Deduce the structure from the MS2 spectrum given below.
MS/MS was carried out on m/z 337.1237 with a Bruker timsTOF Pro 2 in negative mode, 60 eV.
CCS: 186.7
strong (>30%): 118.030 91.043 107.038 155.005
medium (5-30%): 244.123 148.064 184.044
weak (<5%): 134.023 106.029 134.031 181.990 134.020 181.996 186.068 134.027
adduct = [M-H]-
fragments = 118.030 C7H4NO-; 107.038 C6H5NO-; 91.043 C6H5N-
formula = C16H22N2O4S
rdbe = 7
smiles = CCS(=O)(=O)c1ccc(NC(=O)CN2CCCCCC2=O)cc1
